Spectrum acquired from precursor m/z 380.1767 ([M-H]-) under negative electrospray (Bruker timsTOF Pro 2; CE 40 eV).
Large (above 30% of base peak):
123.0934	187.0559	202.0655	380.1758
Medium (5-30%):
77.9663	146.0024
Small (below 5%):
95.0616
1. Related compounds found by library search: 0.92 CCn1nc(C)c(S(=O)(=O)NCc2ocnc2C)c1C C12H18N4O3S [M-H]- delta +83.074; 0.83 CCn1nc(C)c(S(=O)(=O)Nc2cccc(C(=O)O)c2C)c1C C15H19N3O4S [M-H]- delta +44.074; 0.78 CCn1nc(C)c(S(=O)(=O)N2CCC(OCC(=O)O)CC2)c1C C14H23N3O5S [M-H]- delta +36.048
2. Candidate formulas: C18H33Cl2NO3 (+0.6 ppm), C17H27N5O3S (+1.4 ppm), C16H29ClFN3O4 (+2.4 ppm), C14H28F5N3OS (-8.8 ppm); 62 CHNOPSFCl formulas within 10 ppm
3. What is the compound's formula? C17H27N5O3S
4. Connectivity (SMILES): CCn1cc(C2OCCCC2NS(=O)(=O)c2cn(CC(C)C)cn2)cn1
